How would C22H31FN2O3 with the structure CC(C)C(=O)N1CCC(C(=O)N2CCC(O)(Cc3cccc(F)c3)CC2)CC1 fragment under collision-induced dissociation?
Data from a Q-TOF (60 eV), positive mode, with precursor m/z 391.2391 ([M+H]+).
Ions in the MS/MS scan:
68.0500:2 (C4H6N+)
77.0387:2 (C6H5+)
82.0653:10 (C5H8N+)
83.0726:5 (C5H9N+)
84.0809:66 (C5H10N+)
94.0652:15 (C6H8N+)
109.0452:7 (C7H6F+)
112.0760:100 (C6H10NO+)
123.0607:4 (C8H8F+)
133.0451:2 (C9H6F+)
135.0573:8
147.0607:2 (C10H8F+)
150.0716:24 (C9H9FN+)
163.0923:12 (C11H12F+)
192.1185:24 (C12H15FN+)
CCS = 196.8
